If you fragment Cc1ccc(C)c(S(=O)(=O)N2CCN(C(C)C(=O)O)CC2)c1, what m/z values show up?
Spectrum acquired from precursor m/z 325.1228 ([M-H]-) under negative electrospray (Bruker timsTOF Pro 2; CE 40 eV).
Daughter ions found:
169.033 100 C8H9O2S-
281.132 40 C14H21N2O2S-
184.044 30 C8H10NO2S-
105.070 10 C8H9-
210.059 6 C10H12NO2S-
121.063 4
253.102 3 C12H17N2O2S-
177.024 2
Ion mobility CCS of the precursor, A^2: 184.2
